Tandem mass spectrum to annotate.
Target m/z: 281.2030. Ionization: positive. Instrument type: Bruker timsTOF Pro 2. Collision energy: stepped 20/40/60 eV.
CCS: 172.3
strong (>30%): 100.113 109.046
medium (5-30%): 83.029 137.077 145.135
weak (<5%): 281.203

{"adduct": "[M+H]+", "neutral_mass": "280.1951", "precursor_ion": "C16H26FN2O+", "fragments": "145.135 C7H17N2O+; 137.077 C9H10F+; 109.046 C7H6F+; 100.113 C6H14N+", "diagnostic_ions": "109.046 = fluorobenzyl", "formula": "C16H25FN2O", "rdbe": "5", "groups": "amide, secondary amine, benzene ring, aryl fluoride", "smiles": "CCC(NC(=O)C(CC(C)C)NC)c1ccc(F)cc1", "name": "(2S)-N-[(1S)-1-(4-fluorophenyl)propyl]-4-methyl-2-(methylamino)pentanamide"}
